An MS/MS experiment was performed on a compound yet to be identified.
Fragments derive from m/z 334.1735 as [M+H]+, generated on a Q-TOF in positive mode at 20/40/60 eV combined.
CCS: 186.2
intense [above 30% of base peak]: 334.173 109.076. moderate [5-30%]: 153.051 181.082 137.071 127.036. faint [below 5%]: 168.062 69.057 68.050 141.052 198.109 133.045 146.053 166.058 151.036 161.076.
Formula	C18H21F2N3O
Name	2-(3,5-dimethyl-1H-pyrazol-4-yl)-1-(1-ethyl-6,7-difluoro-1,2,3,4-tetrahydroisoquinolin-2-yl)ethan-1-one
Smiles	CCC1c2cc(F)c(F)cc2CCN1C(=O)Cc1c(C)n[nH]c1C
